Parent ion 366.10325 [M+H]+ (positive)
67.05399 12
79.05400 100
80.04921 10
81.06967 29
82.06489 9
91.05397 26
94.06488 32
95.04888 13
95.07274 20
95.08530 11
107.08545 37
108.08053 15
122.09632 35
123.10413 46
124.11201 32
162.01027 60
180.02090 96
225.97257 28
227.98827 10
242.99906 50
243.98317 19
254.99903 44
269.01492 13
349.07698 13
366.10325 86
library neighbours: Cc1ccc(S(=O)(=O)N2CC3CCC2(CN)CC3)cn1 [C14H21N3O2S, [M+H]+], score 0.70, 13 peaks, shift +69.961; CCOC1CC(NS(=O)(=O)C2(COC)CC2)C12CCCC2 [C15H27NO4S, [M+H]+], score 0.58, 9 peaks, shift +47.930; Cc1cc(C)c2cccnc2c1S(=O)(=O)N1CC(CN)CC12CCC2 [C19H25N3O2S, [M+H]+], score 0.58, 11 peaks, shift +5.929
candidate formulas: C13H19NO11 (+0.4 ppm), C17H20ClN3O2S (-1.4 ppm), C15H14ClF2N7 (-2.1 ppm), C14H15N5O7 (-3.2 ppm); 56 CHNOPSFCl formulas within 5 ppm
formula: C17H20ClN3O2S
fragments: 242.99906 C9H8ClN2O2S+, 162.01027 C9H5ClN+, 79.05400 C6H7+
groups: primary amine; sulfonamide; benzene ring; pyridine; pyrrolidine; aryl chloride
smiles: NCC1CN(S(=O)(=O)c2cccc3c(Cl)ccnc23)C2(CCC2)C1
instrument: Orbitrap ID-X
collision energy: stepped or merged NCE 20/30/60
